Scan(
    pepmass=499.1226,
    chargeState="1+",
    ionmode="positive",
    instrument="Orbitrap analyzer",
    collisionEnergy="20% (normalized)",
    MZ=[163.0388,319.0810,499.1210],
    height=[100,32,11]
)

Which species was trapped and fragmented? [M+H-H2O]+. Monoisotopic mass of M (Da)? 516.1268. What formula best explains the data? C25H24O12. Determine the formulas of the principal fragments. 319.0810 C16H15O7+; 163.0388 C9H7O3+. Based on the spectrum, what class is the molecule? Organooxygen compounds / Alcohols and polyols. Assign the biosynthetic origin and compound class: Shikimates and Phenylpropanoids; Phenylpropanoids (C6-C3). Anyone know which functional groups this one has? carboxylic acid; ester; phenol; alcohol; benzene ring. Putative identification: Dicaffeoylquinic acid. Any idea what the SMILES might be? O=C(C=Cc1ccc(O)c(O)c1)OC1CC(O)(C(=O)O)CC(OC(=O)C=Cc2ccc(O)c(O)c2)C1O. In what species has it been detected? Ipomoea batatas, Solidago canadensis, Pyrus communis, Phagnalon rupestre, among others.
